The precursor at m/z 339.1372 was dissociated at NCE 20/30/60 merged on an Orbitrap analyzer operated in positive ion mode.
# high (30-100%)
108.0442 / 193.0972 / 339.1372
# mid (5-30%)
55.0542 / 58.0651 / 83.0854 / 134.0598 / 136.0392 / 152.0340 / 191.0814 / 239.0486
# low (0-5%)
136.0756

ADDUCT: [M+H]+
FRAGMENTS: 239.0486 C10H11N2O3S+; 193.0972 C10H13N2O2+; 191.0814 C10H11N2O2+; 108.0442 C6H6NO+; 55.0542 C4H7+
FORMULA: C16H22N2O4S
GROUPS: lactam; aniline nitrogen; sulfonamide; benzene ring
SMILES: CN1CCOc2ccc(NS(=O)(=O)C3CCCCC3)cc2C1=O
